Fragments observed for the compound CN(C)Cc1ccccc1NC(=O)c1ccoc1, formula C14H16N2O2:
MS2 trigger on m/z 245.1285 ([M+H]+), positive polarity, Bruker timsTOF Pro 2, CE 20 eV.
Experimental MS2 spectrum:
106.066 5
130.065 2
132.045 100
172.076 17
200.071 100
245.129 27
CCS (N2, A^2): 152.8
